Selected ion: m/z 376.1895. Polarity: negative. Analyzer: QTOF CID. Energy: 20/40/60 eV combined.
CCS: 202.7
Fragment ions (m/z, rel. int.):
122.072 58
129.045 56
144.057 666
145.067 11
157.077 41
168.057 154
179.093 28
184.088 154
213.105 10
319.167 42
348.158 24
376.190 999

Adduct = [M-H]-
Candidate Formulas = C20H23N7O (+1.0 ppm), C19H27N3O5 (+4.5 ppm), C21H28FNO4 (-9.2 ppm); 55 CHNOPSFCl formulas within 10 ppm
Formula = C20H23N7O
Fragments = 319.167 C18H19N6-; 184.088 C11H10N3-; 168.057 C10H6N3-; 157.077 C10H9N2-; 144.057 C8H6N3-; 129.045 C8H5N2-; 122.072 C6H8N3-
Groups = amide, pyridine, pyrrolidine, pyrimidine
Name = N,4,5-trimethyl-6-[(3R)-3-[(1,7-naphthyridin-4-yl)amino]pyrrolidin-1-yl]pyrimidine-2-carboxamide
Smiles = CNC(=O)c1nc(C)c(C)c(N2CCC(Nc3ccnc4cnccc34)C2)n1
